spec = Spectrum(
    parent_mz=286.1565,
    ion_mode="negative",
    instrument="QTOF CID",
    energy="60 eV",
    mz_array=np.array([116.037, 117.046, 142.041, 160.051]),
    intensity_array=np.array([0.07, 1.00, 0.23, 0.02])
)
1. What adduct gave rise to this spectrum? [M-H]-
2. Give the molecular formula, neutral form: C16H21N3O2
3. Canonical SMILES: CC1(C)CC(NC(=O)c2c[nH]c3cccnc23)C(C)(C)O1
